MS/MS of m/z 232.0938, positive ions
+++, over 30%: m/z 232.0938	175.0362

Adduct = [M+Na]+
Neutral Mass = 209.1052
Formula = C11H15NO3
Fragments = 175.0362 C8H8NaO3+
Groups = carboxylic acid; amide
Smiles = O=C(O)C1CC=CCC1C(=O)NC1CC1
Instrument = Orbitrap ID-X
Collision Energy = NCE 20%
